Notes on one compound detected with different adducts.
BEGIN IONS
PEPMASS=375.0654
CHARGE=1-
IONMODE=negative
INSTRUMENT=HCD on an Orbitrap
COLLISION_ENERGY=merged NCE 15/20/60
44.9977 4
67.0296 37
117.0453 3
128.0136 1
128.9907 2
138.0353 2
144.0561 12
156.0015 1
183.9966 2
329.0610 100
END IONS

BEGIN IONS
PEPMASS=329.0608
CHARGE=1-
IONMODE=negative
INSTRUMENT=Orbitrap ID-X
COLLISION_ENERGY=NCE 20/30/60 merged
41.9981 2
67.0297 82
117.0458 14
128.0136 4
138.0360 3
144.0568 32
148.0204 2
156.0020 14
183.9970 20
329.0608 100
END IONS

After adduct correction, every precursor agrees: 330.0672 from 375.0654 as [M+HCOO]-; 330.0681 from 329.0608 as [M-H]-.
What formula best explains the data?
C16H12ClFN4O
Q: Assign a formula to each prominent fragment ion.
from the [M+HCOO]- precursor, 329.0610 C16H11ClFN4O-; 144.0561 C8H6N3-; 67.0296 C3H3N2-
Deduced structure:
O=C(NCc1ccc(F)c(Cl)c1)c1ccc(-n2cccn2)nc1
